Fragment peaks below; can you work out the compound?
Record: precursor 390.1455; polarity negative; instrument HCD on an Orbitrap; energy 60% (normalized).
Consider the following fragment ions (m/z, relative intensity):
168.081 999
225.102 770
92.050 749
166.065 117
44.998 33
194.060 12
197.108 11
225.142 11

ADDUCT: [M+HCOO]-
FORMULA: C21H19N3O2
SMILES: c1ccccc1N(C)C(=O)c1cccc(NC(=O)Nc2ccccc2)c1
